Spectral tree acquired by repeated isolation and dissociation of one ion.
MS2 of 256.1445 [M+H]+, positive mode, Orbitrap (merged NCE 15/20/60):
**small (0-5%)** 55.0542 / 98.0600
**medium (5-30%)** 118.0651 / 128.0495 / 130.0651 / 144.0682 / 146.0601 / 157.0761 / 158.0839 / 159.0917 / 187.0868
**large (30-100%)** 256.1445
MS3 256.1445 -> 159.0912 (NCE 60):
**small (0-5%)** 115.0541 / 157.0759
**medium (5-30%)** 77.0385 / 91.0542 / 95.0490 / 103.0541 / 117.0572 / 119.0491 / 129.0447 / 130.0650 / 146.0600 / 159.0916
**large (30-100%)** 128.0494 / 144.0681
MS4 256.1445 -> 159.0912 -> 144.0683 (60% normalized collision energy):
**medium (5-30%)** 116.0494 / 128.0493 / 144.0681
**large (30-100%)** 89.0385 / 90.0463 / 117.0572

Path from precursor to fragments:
C15H18N3O+ -(C5H7NO)-> C10H11N2+ -(CH3)-> C9H8N2+
FORMULA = C15H17N3O
SMILES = CNc1cc(C(=O)N2CCCC2)c2ccccc2n1
